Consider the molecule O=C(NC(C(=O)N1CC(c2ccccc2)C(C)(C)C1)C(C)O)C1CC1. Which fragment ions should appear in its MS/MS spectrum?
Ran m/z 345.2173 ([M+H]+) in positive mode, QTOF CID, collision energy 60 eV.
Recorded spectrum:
69.0335 <70> "C4H5O+", 72.0812 <6> "C4H10N+", 74.0600 <34> "C3H8NO+", 91.0542 <100> "C7H7+", 103.0536 <10> "C8H7+", 105.0693 <5> "C8H9+", 115.0542 <9> "C9H7+", 117.0699 <43> "C9H9+", 120.0810 <18> "C8H10N+", 176.1438 <20> "C12H18N+"
